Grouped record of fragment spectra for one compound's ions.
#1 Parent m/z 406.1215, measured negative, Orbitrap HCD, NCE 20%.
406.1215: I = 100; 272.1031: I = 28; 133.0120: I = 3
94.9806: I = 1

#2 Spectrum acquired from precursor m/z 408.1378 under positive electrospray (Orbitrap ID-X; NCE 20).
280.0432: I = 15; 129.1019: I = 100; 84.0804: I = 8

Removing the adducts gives 407.1288 from 406.1215 as [M-H]-, 407.1305 from 408.1378 as [M+H]+.
What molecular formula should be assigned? C22H21N3O3S
Which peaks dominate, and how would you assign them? from the [M+H]+ precursor, 280.0432 C16H10NO2S+; 129.1019 C6H13N2O+; 84.0804 C5H10N+
Best-matching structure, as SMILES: O=C(Nc1ccccc1C(=O)NC1CCCCNC1=O)c1cc2ccccc2s1
Identity: ANA-12
